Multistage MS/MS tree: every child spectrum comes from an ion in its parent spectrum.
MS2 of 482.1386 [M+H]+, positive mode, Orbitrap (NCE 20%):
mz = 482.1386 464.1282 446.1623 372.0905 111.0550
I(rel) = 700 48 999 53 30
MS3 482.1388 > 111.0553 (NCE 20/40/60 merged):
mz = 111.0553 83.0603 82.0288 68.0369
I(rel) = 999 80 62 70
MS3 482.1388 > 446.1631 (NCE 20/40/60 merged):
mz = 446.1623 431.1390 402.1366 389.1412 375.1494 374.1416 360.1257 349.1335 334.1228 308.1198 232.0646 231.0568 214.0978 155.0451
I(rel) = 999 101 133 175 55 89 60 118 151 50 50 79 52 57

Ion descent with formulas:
C24H22ClFN5O3+ -(C19H15ClFN3O2)-> C5H7N2O+
C24H22ClFN5O3+ -(ClH)-> C24H21FN5O3+
- Which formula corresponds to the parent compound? C24H21ClFN5O3
- Best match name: nedisertib
- Elucidated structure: COc1ccc(C(O)c2cc(-c3ncnc4cc(N5CCOCC5)ccc34)c(F)cc2Cl)nn1
